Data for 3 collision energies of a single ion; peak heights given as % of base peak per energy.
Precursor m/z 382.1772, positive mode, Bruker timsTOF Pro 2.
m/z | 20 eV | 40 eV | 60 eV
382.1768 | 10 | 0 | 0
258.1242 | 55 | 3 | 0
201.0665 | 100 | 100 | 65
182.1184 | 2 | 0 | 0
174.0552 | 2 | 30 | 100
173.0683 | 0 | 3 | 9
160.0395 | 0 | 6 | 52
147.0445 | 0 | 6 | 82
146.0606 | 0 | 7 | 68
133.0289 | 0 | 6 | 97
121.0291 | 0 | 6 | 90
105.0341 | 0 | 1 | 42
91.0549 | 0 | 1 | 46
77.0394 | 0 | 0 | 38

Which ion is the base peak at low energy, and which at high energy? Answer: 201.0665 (C11H9N2O2+) and 174.0552 (C10H8NO2+), respectively.
State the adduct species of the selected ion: [M+H]+. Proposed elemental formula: C21H23N3O4. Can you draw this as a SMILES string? COc1ccc(OC(C)CNC(=O)c2ccccc2Oc2cnn(C)c2)cc1.
